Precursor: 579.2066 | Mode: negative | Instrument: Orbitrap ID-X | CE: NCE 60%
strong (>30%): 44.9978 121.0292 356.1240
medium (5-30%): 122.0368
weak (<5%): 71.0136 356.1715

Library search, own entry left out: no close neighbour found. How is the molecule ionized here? [M+HCOO]-. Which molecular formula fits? C27H34O11. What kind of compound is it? Lignans, neolignans and related compounds / Lignan glycosides. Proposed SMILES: COc1ccc(C2OCC3C(c4ccc(OC5OC(CO)C(O)C(O)C5O)c(OC)c4)OCC23)cc1OC. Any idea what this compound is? Phillyrin. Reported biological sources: Forsythia suspensa, Phillyrea latifolia, Forsythia koreana, Bupleurum wenchuanense and 7 more.
